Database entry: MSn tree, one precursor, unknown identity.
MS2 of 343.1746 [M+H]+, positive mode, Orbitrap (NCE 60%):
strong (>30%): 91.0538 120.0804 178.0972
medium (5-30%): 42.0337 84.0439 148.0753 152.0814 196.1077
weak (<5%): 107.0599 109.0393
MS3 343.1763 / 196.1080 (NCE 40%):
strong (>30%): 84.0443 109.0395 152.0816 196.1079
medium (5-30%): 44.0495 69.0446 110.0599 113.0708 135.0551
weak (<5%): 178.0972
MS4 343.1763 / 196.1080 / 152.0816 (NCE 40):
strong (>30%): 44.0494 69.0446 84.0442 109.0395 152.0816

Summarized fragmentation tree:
C18H23N4O3+, minus C9H9NO gives C9H14N3O2+, minus C2H4O gives C7H10N3O+
Question: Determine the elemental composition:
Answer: C18H22N4O3
Question: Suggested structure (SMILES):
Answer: Cc1cc(=O)n(CC(=O)N(C)c2ccccc2)c(N2CCOCC2)n1
Question: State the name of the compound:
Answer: N-METHYL-2-[4-METHYL-2-(MORPHOLIN-4-YL)-6-OXO-1,6-DIHYDROPYRIMIDIN-1-YL]-N-PHENYLACETAMIDE
